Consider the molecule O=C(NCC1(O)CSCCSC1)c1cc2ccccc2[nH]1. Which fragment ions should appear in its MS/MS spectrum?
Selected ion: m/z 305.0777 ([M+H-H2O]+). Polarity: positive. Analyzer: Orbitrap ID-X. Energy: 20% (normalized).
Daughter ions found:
m/z        I
=====================
305.078    23
211.086    8
199.087    2
173.070    4
168.080    3
145.014    100
144.044    25
140.052    7
130.064    5
99.026     3
79.021     2
70.065     3
